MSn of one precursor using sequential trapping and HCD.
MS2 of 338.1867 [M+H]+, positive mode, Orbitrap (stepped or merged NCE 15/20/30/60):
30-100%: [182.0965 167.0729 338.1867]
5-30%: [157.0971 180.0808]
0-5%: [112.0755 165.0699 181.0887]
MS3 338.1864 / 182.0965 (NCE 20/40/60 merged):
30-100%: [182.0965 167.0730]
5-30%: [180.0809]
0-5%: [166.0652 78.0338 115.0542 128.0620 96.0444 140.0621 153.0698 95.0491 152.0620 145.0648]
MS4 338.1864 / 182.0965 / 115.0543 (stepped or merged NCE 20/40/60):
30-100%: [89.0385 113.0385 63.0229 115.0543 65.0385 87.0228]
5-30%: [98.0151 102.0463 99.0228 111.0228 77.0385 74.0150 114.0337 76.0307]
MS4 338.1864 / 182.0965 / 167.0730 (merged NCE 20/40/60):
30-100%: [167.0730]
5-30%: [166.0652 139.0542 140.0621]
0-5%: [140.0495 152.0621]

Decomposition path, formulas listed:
C20H24N3O2+, minus C7H12N2O2 gives C13H12N+, minus CH3 gives C12H9N+
FORMULA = C20H23N3O2
SMILES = CC(NC(=O)C1(C)CCC(=O)NC1)c1ccc(-c2cccnc2)cc1
